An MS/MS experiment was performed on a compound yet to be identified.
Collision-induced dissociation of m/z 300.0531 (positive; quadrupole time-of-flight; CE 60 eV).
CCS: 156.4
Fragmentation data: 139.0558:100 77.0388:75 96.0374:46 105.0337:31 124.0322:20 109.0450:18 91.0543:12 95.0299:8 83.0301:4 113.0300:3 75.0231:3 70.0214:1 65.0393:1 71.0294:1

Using [M+H]+, the arithmetic 300.0531 - 1.0073 gives 299.0458 Da for M.
My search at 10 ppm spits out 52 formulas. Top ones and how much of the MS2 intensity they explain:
C11H8F3N5S +1.9 ppm, 100%
C10H7F2N5O4 -2.6 ppm, 100%
C13H14FNO2S2 +2.8 ppm, 100%
C8H6F5N5O2 +5.5 ppm, 100%
C7H8F3N5O5 -6.5 ppm, 100%
Product-ion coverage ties C13H14FNO2S2 with C11H8F3N5S; formula assigned as C13H14FNO2S2 (+2.8 ppm, RDBE 7).
The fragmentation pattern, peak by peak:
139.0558 C8H8FO+, loss of C5H7NOS2
124.0322 C7H5FO+, loss of C6H10NOS2
105.0337 C7H5O+, loss of C6H10FNOS2
96.0374 C6H5F+, loss of C7H10NO2S2
77.0388 C6H5+, loss of C7H10FNO2S2; phenyl
Answer: C13H14FNO2S2, C(c1ccc(OC)c(F)c1)S(=O)Cc1csc(C)n1
